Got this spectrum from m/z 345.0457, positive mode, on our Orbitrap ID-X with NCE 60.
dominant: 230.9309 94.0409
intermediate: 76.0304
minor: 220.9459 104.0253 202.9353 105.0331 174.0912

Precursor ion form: [M+H]+. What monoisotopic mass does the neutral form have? 344.0386. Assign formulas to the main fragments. 230.9309 C7H4IO+, 104.0253 C7H4O+, 76.0304 C6H4+. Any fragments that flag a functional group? 105.0331 = benzoyl. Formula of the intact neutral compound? C13H17IN2O. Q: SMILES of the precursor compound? Ic1ccccc1C(=O)N1CCN(CC)CC1.
